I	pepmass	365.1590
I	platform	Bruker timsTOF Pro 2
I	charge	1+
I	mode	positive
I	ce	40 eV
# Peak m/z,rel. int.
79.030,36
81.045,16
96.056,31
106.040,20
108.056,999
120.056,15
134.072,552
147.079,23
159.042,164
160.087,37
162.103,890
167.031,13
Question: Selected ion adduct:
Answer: [M+H]+
Question: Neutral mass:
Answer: 364.1511
Question: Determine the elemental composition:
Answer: C18H19F3N4O
Question: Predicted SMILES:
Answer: O=C(Cc1ccc(C(F)(F)F)cc1)NC1CCN(c2ncccn2)CC1
Question: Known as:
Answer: N-[1-(pyrimidin-2-yl)piperidin-4-yl]-2-[4-(trifluoromethyl)phenyl]acetamide
